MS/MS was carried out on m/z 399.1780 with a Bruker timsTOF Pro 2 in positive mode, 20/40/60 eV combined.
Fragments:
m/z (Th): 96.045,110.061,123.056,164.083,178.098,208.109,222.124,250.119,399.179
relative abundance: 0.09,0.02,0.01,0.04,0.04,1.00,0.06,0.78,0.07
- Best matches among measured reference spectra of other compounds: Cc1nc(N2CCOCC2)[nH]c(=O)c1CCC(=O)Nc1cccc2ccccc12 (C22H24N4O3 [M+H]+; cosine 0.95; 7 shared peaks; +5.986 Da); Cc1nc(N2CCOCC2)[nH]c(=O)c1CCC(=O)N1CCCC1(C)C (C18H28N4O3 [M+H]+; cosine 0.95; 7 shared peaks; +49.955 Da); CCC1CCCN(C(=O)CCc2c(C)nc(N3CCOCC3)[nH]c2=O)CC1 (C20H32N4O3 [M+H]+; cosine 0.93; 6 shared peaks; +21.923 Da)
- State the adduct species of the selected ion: [M+H]+
- Mass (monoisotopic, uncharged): 398.1703
- Which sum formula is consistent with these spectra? C19H22N6O4
- Assign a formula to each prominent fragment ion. 250.119 C12H16N3O3+, 222.124 C11H16N3O2+, 208.109 C10H14N3O2+
- Proposed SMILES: Cc1nc(N2CCOCC2)[nH]c(=O)c1CCC(=O)Nc1ccc2[nH]c(=O)[nH]c2c1
